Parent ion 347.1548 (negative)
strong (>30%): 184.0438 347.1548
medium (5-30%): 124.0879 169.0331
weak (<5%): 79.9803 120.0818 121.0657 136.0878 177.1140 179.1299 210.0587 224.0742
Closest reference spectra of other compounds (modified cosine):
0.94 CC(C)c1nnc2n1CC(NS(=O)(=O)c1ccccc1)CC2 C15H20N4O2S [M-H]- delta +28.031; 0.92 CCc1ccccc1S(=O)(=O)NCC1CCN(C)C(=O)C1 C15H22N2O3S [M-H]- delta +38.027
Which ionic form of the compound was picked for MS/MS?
[M-H]-
Which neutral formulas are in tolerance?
C17H24N4O2S (+0.2 ppm), C12H27F2N2O5P (-1.4 ppm), C12H27F3N4S2 (-2.4 ppm), C16H29ClN2O2S (-5.0 ppm), C19H22F2N2O2 (-8.2 ppm); 55 CHNOPSFCl formulas within 10 ppm
From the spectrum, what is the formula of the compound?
C17H24N4O2S
Annotated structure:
c1cccc(S(=O)(=O)NC2CCc3nc(C(C)C)nn3C2)c1CC
Which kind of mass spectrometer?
Bruker timsTOF Pro 2
CE:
40 eV
CCS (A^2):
187.3
